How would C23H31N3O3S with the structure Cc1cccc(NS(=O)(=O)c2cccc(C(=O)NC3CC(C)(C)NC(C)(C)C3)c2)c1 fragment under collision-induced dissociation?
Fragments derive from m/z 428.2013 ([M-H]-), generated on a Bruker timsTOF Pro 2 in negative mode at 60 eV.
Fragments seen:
106.066 100 / 139.994 2 / 170.028 5 / 182.098 4 / 245.051 6 / 246.058 4 / 251.121 2 / 258.174 4 / 315.079 16 / 364.240 5 / 428.197 5
CCS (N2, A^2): 216.9
